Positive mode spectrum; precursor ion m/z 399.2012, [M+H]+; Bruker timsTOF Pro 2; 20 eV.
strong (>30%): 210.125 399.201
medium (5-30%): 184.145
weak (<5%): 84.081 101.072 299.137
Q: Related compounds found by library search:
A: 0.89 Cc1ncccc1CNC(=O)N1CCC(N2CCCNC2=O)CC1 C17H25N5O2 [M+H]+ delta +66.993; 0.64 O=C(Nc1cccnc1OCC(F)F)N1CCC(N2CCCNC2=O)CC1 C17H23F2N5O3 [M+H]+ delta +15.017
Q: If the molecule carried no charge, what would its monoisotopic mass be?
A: 398.1930
Q: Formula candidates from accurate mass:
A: C19H25F3N4O2 (+2.4 ppm), C24H28ClFN2 (+3.6 ppm), C15H32FN4O3PS (+5.6 ppm); 91 CHNOPSFCl formulas within 10 ppm
Q: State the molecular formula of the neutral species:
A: C19H25F3N4O2
Q: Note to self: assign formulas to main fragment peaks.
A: 210.125 C10H16N3O2+, 184.145 C9H18N3O+
Q: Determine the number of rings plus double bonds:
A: 8
Q: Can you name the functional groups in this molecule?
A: urea, benzene ring, piperidine, trifluoromethyl
Q: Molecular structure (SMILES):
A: C1CC(N2CCCNC2=O)CCN1C(=O)NCc1ccccc1CC(F)(F)F
